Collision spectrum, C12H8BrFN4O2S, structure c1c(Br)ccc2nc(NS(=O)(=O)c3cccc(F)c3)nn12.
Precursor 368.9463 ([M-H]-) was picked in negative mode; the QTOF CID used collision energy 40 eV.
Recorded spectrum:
**Strong [> 30 %]** 95.031 [C6H4F-], 158.992 [C6H4FO2S-]
**Medium [5–30 %]** 111.026, 210.963 [C6H4BrN4-], 368.948 [C12H7BrFN4O2S-]
**Weak [≤ 5 %]** 78.922, 198.998, 264.978
Ion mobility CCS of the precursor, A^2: 172.0
